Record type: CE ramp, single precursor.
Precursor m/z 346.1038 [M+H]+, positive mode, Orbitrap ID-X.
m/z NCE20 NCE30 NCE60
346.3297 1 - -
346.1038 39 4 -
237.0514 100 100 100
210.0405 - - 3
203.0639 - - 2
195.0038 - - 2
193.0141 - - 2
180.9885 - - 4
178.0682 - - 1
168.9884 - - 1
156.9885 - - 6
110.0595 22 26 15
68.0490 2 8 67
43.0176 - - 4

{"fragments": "237.0514 C11H13N2S2+; 110.0595 C6H8NO+; 68.0490 C4H6N+", "formula": "C17H19N3OS2", "smiles": "Cc1noc(C)c1CSc1ncnc2sc3c(c12)CCCCC3"}
